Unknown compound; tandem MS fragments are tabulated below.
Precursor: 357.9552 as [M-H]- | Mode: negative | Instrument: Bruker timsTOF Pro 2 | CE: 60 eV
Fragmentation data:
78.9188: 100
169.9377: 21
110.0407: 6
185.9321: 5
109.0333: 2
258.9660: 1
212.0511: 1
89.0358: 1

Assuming [M-H]-, subtracting the adduct gives 357.9552 + 1.0073 = 358.9625 Da for the neutral.
The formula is C13H11BrFNO3S (-0.6 ppm, RDBE 8).
How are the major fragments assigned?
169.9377 C6H3BrO-, loss of C7H7FNO2S
110.0407 C6H5FN-, loss of C7H5BrO3S
78.9188 Br-, loss of C13H10FNO3S; bromide
Fragment-to-structure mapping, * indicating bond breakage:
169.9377 *Oc1cc(*)ccc1Br
110.0407 *Nc1ccc(F)cc1
Best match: COc1cc(S(=O)(=O)Nc2ccc(F)cc2)ccc1Br [C13H11BrFNO3S]
